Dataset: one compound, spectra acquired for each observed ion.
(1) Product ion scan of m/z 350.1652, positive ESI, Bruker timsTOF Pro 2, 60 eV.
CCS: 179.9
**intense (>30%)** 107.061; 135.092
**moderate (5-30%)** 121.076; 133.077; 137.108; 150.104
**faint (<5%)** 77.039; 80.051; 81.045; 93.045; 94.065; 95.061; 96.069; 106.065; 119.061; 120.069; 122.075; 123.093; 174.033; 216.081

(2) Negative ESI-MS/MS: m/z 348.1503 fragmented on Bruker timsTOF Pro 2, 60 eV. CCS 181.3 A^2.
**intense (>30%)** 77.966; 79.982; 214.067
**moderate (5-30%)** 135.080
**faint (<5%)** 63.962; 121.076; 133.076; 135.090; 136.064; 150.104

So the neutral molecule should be 349.1579 from 350.1652 as [M+H]+; 349.1576 from 348.1503 as [M-H]-.
Formula	C16H23N5O2S
Fragments	from the [M-H]- precursor, 150.104 C8H12N3-, 121.076 C7H9N2-, 79.982 H2NO2S-, 77.966 NO2S-
Smiles	Cn1nc2c(c1S(=O)(=O)NCc1cnn3c1CCCC3)CCCC2
